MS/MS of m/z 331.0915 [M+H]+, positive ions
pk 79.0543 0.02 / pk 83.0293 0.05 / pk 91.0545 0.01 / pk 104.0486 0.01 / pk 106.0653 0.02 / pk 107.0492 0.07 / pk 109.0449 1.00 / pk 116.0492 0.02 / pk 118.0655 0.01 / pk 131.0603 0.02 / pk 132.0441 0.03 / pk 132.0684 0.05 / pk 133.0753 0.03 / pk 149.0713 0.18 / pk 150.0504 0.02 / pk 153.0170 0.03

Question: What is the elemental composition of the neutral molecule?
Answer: C17H15FN2O2S
Question: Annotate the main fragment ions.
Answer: 133.0753 C8H9N2+; 132.0684 C8H8N2+; 109.0449 C7H6F+
Question: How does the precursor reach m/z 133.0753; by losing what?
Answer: C9H7FO2S
Question: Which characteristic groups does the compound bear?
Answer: benzene ring, aryl fluoride
Question: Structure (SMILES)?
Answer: Cc1ccccc1-c1noc(CS(=O)Cc2cccc(F)c2)n1
Question: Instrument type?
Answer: Bruker timsTOF Pro 2
Question: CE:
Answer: 40 eV
Question: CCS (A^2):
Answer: 164.9
